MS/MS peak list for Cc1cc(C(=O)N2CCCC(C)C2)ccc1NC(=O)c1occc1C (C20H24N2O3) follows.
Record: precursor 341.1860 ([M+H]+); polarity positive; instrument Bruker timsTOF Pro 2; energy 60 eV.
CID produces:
strong (>30%): 109.0287
medium (5-30%): 77.0386 79.0543 107.0493 135.0445
weak (<5%): 81.0335 84.0811 98.0967 108.0459
